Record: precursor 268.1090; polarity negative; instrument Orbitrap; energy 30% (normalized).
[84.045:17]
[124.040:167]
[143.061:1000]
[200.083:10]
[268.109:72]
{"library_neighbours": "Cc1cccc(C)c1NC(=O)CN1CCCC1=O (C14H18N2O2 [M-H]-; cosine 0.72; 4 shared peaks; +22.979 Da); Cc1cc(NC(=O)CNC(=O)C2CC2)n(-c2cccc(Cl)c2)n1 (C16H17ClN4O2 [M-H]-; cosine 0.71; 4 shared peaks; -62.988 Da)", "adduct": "[M-H]-", "neutral_mass": "269.1164", "formula": "C15H15N3O2", "smiles": "O=C(CNC(=O)C1CC1)Nc1cccc2ncccc12"}
